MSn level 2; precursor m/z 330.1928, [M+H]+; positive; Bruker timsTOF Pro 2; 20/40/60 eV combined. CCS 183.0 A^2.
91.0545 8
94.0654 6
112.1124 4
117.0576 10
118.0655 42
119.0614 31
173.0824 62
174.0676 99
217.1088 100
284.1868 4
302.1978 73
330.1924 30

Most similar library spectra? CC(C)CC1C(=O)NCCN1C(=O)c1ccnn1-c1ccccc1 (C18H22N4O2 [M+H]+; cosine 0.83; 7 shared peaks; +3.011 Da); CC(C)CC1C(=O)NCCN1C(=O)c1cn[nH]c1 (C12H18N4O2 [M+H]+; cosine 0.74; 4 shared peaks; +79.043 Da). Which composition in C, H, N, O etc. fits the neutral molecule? C17H23N5O2. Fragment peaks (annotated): 302.1978 C16H24N5O+; 217.1088 C11H13N4O+; 174.0676 C9H8N3O+. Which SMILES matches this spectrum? CC(C)CC1C(=O)NCCN1C(=O)c1cc(-c2ccn(C)c2)[nH]n1. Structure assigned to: 4-[5-(1-methyl-1H-pyrrol-3-yl)-1H-pyrazole-3-carbonyl]-3-(2-methylpropyl)piperazin-2-one.
